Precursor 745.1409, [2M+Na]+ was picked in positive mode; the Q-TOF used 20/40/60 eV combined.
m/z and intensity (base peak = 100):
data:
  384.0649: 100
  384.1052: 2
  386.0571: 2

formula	C15H20ClNO5S
